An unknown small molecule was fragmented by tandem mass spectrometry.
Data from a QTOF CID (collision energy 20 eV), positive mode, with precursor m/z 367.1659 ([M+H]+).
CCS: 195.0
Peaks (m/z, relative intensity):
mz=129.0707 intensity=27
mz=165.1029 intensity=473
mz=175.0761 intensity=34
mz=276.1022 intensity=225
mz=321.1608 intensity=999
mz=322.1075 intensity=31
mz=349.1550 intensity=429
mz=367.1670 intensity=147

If [M+H]+ is correct, the neutral compound is 367.1659 - 1.0073 = 366.1586 Da.
Elemental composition C21H22N2O4 (+1.8 ppm, RDBE 12), picked from 80 formulas within 10 ppm.
Proposed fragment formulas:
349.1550 C21H21N2O3+, loss of water (H2O)
321.1608 C20H21N2O2+, loss of formic acid (or H2O + CO) (CH2O2)
276.1022 C18H14NO2+, loss of C3H9NO2
175.0761 C11H11O2+, loss of C10H12N2O2
165.1029 C9H13N2O+, loss of C12H10O3
Pieces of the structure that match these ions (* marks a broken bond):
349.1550 *C(=O)C1(CC(=O)Nc2cccc(C(=O)N(C)C)c2)Cc2ccccc2C1
321.1608 *C1(CC(=O)Nc2cccc(C(=O)N(C)C)c2)Cc2ccccc2C1
175.0761 *CC1(C(=O)O)Cc2ccccc2C1
165.1029 *Nc1cccc(C(=O)N(C)C)c1
All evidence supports C21H22N2O4 with the connectivity CN(C)C(=O)c1cccc(NC(=O)CC2(C(=O)O)Cc3ccccc3C2)c1.
